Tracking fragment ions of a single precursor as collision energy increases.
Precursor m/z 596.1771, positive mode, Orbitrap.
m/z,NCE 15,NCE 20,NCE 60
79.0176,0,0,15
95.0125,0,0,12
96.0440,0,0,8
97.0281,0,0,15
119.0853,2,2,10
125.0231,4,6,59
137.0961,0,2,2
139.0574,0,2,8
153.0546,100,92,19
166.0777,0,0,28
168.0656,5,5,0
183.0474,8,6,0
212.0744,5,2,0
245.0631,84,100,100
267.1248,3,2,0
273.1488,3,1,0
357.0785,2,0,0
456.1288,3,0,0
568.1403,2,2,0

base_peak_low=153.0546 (C8H9O3+); base_peak_high=245.0631 (C14H13O2S+)
- What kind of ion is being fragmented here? [M+H]+
- Top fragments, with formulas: 245.0631 C14H13O2S+, 166.0777 C13H10+, 153.0546 C8H9O3+, 125.0231 C6H5O3+, 97.0281 C5H5O2+, 95.0125 C5H3O2+, 79.0176 C5H3O+
- Which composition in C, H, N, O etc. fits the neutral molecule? C31H33NO7S2
- Can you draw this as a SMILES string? Cc1cc(C)cc(C)c1S(=O)(=O)N(Cc1ccc(-c2cccc(S(C)(=O)=O)c2)cc1)Cc1ccc(C(=O)OCC)o1
